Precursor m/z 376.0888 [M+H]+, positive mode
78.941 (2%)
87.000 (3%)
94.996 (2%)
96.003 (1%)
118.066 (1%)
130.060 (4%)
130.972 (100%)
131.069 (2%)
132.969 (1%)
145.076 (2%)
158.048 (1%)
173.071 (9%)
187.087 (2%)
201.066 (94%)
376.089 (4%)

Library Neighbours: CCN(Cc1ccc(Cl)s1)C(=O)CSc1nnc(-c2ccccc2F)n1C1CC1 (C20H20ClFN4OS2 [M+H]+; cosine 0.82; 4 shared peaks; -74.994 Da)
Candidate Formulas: C18H18ClN3O2S (+1.9 ppm), C22H15FNO2P (-2.5 ppm), C12H18Cl2F3N5O (-6.7 ppm), C10H16ClF6N3O3 (+8.2 ppm); 135 CHNOPSFCl formulas within 10 ppm
Formula: C18H18ClN3O2S
Fragments: 201.066 C11H9N2O2+, 173.071 C10H9N2O+, 130.972 C5H4ClS+
Name: N-[(5-chlorothiophen-2-yl)methyl]-3-cyclopropyl-N-ethyl-2-oxo-2,3-dihydro-1H-1,3-benzodiazole-5-carboxamide
Smiles: c1(=O)[nH]c2ccc(C(=O)N(CC)Cc3ccc(Cl)s3)cc2n1C1CC1
Instrument: Bruker timsTOF Pro 2
Collision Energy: stepped 20/40/60 eV
Ccs: 189.9
